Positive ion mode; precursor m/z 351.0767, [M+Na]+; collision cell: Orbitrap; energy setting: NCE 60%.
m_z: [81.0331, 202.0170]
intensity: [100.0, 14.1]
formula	C17H16N2O3S
precursor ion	C17H16N2NaO3S+
fragments	202.0170 C8H7N2NaOS+; 81.0331 C5H5O+
smiles	COc1cccc2sc(N(Cc3ccco3)C(=O)C3CC3)nc12
